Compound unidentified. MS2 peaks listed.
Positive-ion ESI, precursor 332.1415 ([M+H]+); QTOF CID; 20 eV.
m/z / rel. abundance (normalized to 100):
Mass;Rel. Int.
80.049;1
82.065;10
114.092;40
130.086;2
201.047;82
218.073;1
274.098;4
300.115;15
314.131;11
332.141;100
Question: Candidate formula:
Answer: C17H18FN3O3
Question: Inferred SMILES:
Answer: COC1CC(CO)N(C(=O)c2ccc(-c3cncnc3)cc2F)C1
